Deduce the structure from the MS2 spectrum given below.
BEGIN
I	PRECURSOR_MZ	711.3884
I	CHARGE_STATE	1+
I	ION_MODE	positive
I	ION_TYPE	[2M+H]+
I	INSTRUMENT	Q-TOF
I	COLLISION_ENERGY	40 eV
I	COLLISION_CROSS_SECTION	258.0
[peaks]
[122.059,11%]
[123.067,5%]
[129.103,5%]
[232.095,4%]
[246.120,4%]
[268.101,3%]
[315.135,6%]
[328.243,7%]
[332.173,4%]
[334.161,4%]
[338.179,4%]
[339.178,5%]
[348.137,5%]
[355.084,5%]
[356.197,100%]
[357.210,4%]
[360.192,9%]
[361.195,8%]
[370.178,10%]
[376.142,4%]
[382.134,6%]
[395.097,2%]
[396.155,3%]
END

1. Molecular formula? C20H25N3O3
2. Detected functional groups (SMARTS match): amide; piperazine; pyrrolidine; furan
3. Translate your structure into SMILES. Cc1oc(C)c(C(=O)N2CC3CC2CN3C(=O)c2cc(C)n(C)c2)c1C
